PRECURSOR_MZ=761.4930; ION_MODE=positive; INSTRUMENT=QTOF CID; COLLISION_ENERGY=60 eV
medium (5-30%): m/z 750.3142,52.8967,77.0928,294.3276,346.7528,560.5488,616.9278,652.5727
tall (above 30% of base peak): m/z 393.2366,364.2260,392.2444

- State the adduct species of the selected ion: [2M+Na]+
- State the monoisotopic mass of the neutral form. 369.2529
- Deduce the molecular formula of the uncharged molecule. C21H31N5O
